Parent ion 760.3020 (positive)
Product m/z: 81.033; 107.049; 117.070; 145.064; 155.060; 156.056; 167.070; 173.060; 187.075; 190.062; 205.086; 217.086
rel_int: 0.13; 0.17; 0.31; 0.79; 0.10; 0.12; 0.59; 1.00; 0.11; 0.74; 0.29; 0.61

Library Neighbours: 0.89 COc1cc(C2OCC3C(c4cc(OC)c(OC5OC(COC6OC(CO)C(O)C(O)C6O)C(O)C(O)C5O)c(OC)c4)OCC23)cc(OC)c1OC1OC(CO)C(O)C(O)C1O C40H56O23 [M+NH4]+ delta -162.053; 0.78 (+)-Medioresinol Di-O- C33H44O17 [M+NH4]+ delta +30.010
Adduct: [M+NH4]+
Formula: C34H46O18
Smiles: COc1cc(C2OCC3C(c4cc(OC)c(OC5OC(CO)C(O)C(O)C5O)c(OC)c4)OCC23)cc(OC)c1OC1OC(CO)C(O)C(O)C1O
Name: Liriodendrin
Reported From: Eleutherococcus senticosus, Viscum album, Kalopanax septemlobus, among others
Instrument: Orbitrap ID-X
Collision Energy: 60% (normalized)
